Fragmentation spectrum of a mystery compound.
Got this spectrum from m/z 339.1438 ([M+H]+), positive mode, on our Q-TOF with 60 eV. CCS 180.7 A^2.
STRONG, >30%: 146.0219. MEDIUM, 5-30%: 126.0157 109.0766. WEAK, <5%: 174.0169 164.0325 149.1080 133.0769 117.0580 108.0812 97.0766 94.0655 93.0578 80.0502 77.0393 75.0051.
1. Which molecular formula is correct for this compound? C16H17F3N4O
2. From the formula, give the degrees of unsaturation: 9
3. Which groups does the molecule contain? amide, pyridine, pyrrolidine, pyrazole, trifluoromethyl
4. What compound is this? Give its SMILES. Cc1n[nH]c(C)c1C1CCCN1C(=O)c1ccc(C(F)(F)F)cn1
